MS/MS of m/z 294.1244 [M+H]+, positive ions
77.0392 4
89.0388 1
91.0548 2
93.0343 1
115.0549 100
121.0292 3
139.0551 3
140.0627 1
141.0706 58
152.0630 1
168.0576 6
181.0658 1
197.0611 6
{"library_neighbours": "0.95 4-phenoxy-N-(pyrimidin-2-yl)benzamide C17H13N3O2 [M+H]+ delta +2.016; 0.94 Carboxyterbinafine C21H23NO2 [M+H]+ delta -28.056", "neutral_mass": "293.1164", "formula": "C17H15N3O2", "smiles": "O=C(Nc1cnn(C)c1)c1ccc(Oc2ccccc2)cc1", "instrument": "Bruker timsTOF Pro 2", "collision_energy": "60 eV", "ccs": "182.0"}
